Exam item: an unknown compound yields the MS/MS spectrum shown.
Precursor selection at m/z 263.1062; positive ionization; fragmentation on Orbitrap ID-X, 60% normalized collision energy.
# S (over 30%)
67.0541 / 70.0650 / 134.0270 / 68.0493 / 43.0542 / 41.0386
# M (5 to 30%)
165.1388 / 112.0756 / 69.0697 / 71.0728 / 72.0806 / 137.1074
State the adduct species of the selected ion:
[M+H]+
Diagnostic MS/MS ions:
70.0650 = pyrrolinium (proline/pyrrolidine immonium)
Which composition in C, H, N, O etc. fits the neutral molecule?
C10H18N2O4S
RDBE:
3
Functional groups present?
carboxylic acid; sulfonamide; pyrrolidine
Elucidated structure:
S(=O)(=O)(NC1CCC(C(=O)O)C1)N1CCCC1
